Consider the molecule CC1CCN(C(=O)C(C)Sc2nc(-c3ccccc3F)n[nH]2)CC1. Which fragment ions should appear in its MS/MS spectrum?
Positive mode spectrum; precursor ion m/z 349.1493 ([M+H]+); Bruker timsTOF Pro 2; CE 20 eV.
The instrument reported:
100.1129 66 C6H14N+
222.0503 50 C10H9FN3S+
250.0450 100 C11H9FN3OS+
349.1496 74 C17H22FN4OS+
